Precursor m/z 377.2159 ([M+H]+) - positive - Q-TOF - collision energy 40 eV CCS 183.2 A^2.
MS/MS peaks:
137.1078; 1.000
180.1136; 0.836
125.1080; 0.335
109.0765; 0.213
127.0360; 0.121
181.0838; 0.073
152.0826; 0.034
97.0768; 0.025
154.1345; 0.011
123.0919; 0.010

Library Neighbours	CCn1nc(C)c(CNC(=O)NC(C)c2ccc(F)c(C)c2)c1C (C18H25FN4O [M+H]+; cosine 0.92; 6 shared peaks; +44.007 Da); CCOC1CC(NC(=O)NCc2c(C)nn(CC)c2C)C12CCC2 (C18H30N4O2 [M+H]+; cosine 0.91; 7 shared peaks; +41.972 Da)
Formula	C20H26F2N4O
Precursor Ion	C20H27F2N4O+
Fragments	180.1136 C9H14N3O+; 137.1078 C8H13N2+; 125.1080 C7H13N2+
Groups	urea; benzene ring; pyrazole; aryl fluoride
Smiles	N(Cc1c(C)nn(CC)c1C)C(=O)NC1(c2ccc(F)cc2F)CCCC1
Name	1-[1-(2,4-difluorophenyl)cyclopentyl]-3-[(1-ethyl-3,5-dimethyl-1H-pyrazol-4-yl)methyl]urea
